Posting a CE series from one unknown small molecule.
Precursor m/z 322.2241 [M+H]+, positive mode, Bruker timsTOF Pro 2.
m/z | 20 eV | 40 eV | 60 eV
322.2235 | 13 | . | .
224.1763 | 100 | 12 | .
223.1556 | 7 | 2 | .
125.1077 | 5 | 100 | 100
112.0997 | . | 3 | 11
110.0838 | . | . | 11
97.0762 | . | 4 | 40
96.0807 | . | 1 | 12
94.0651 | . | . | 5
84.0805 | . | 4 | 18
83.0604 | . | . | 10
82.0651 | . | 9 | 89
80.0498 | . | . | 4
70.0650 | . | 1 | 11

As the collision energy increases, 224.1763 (C12H22N3O+) gives way to 125.1077 (C7H13N2+) as the dominant ion.
- Annotate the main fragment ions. 224.1763 C12H22N3O+, 125.1077 C7H13N2+, 112.0997 C6H12N2+, 110.0838 C6H10N2+, 97.0762 C5H9N2+, 96.0807 C6H10N+, 84.0805 C5H10N+, 82.0651 C5H8N+
- From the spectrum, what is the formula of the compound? C16H27N5O2
- 2D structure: o1c(CC)nnc1C(C)N1CCN(CCC(=O)NC2CC2)CC1
